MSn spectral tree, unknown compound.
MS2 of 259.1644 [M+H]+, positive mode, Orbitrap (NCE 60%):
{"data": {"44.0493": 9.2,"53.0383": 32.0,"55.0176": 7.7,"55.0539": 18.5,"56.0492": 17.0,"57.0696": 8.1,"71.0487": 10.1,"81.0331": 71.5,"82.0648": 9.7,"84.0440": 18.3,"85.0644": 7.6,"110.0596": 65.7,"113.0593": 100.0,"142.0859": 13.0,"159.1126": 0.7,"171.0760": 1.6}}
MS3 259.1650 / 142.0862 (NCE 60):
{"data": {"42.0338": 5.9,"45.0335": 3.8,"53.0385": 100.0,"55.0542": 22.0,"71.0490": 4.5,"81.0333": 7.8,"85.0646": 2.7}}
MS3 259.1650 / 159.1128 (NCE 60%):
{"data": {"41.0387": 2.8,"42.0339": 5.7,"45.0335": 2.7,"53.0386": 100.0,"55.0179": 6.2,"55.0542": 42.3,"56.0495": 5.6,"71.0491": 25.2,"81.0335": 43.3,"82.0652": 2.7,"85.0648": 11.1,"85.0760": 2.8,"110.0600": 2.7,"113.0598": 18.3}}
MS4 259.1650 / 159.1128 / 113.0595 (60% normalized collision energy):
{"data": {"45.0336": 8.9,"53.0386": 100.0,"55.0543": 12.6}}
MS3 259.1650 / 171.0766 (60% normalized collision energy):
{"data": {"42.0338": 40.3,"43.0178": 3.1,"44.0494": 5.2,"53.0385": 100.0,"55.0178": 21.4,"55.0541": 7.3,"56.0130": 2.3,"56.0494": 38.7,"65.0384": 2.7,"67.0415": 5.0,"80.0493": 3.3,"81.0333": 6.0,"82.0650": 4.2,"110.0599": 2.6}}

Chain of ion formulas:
C12H23N2O4+, minus C5H11NO2 gives C7H12NO2+
C12H23N2O4+, minus C5H8O2 gives C7H15N2O2+, minus CH6N2 gives C6H9O2+
C12H23N2O4+, minus C5H12O gives C7H11N2O3+
formula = C12H22N2O4
name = trans-4-Boc-Amino-piperidine-3-carboxylic acid methyl ester
smiles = CC(C)(C)OC(=O)NC1CCNCC1C(=O)OC
